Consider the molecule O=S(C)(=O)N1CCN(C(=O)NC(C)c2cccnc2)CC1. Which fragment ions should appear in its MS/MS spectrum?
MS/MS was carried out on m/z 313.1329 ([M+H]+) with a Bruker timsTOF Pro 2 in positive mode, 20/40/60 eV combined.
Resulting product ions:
79.0414|143 "C5H5N+";
85.0759|79 "C4H9N2+";
87.0917|79 "C4H11N2+";
106.0527|133 "C6H6N2+";
106.0652|482 "C7H8N+";
134.0478|97 "C7H6N2O+";
149.0714|1000 "C8H9N2O+";
165.0697|179;
313.1331|767 "C13H21N4O3S+"
